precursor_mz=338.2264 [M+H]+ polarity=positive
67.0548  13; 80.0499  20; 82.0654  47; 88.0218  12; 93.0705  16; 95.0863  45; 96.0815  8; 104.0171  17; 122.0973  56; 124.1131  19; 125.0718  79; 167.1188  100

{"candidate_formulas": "C18H31N3OS (+1.0 ppm), C10H27N9O4 (+1.6 ppm), C16H36NO2PS (-3.9 ppm), C15H29F2N3O3 (+4.2 ppm), C23H28FN (-4.3 ppm); 17 CHNOPSFCl formulas within 10 ppm", "formula": "C18H31N3OS", "name": "N-[(1-cyclopropylpyrrolidin-3-yl)methyl]-1-thia-4-azaspiro[5.5]undecane-4-carboxamide", "smiles": "O=C(NCC1CCN(C2CC2)C1)N1CCSC2(CCCCC2)C1", "instrument": "Bruker timsTOF Pro 2", "collision_energy": "60 eV", "ccs": "183.2"}
